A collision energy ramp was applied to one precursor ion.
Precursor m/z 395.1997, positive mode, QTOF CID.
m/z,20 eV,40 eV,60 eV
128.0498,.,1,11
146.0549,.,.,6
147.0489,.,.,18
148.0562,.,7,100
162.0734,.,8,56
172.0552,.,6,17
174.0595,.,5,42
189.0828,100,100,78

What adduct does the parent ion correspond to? [M+H]+. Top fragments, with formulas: 189.0828 C11H10FN2+; 174.0595 C10H7FN2+; 172.0552 C11H7FN+; 128.0498 C9H6N+. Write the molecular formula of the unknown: C21H23FN6O. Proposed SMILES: Cn1ccc(C(NC(=O)N2CCC(c3ccncn3)CC2)c2ccc(F)cc2)n1.
